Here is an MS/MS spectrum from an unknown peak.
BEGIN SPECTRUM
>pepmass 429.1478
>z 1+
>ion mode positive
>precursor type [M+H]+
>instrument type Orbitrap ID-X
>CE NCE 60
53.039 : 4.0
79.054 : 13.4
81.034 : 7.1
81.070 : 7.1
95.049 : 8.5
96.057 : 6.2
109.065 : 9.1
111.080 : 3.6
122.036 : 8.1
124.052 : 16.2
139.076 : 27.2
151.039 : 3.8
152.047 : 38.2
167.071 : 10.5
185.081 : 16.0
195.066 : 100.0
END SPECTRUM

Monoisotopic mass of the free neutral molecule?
428.1406
Proposed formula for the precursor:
C22H25N2O5S+
Major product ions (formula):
195.066 C10H11O4+; 152.047 C8H8O3+; 139.076 C8H11O2+; 124.052 C7H8O2+; 79.054 C6H7+
What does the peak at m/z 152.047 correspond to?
C8H8O3+
What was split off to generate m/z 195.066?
C12H14N2OS
Based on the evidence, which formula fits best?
C22H24N2O5S
Unsaturation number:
12
Contained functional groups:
amide, methoxy, benzene ring, thiazole
Assigned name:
Eact
Any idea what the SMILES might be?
COCCN(C(=O)c1cc(OC)c(OC)c(OC)c1)c1nc(-c2ccccc2)cs1
